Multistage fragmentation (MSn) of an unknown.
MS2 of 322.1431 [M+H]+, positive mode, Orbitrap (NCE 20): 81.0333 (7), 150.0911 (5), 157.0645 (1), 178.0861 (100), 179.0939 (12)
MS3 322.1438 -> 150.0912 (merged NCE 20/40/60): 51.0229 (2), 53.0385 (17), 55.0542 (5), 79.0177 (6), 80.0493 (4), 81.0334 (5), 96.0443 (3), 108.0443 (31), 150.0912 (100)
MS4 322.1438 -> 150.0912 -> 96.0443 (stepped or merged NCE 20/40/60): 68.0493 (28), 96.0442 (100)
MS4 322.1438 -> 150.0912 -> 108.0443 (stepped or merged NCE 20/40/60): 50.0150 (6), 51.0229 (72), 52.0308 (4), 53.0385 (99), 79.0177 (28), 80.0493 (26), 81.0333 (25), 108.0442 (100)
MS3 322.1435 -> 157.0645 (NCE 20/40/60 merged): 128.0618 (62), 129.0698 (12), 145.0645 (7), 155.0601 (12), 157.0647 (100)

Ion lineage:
C20H20NO3+ -(C11H8O2)-> C9H12NO+ -(C4H6)-> C5H6NO+
C20H20NO3+ -(C11H8O2)-> C9H12NO+ -(C3H6)-> C6H6NO+
C20H20NO3+ -(C9H11NO2)-> C11H9O+
Question: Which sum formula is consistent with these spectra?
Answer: C20H19NO3
Question: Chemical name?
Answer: 1-naphthyl [5-(pyrrolidin-1-ylcarbonyl)-2-furyl]methyl ether
Question: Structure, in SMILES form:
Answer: O=C(c1ccc(COc2cccc3ccccc23)o1)N1CCCC1
